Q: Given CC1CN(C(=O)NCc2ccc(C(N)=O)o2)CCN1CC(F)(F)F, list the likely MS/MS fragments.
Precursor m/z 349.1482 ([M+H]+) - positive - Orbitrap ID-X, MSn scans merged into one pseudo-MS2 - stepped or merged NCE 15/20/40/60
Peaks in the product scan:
strong (>30%): 126.0525 183.1105
medium (5-30%): 42.0339 56.0495 58.0650 84.0807 106.0463
weak (<5%): 65.0197 124.0391 209.0898
